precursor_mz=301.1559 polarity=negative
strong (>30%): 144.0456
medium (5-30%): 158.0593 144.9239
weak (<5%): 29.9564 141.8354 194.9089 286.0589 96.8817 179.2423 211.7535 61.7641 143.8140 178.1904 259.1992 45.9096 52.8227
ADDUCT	[M-H]-
FORMULA	C17H22N2O3
FRAGMENTS	158.0593 C10H8NO-; 144.0456 C9H6NO-
SMILES	CC(C)(NC(=O)Cn1ccc(=O)c2ccccc21)C(C)(C)O
INSTRUMENT	Bruker timsTOF Pro 2
COLLISION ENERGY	60 eV
CCS	183.4
